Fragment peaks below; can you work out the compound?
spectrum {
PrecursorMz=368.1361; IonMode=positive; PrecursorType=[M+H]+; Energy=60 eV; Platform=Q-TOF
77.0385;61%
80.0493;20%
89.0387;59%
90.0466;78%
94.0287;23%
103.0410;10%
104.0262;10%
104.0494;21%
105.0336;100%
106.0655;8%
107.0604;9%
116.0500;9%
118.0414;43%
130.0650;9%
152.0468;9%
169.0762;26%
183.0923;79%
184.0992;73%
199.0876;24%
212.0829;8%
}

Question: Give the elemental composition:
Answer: C18H17N5O4
Question: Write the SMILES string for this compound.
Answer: Cc1nn(Cc2ccc(C(=O)Nc3ncccc3O)cc2)c(C)c1[N+](=O)[O-]
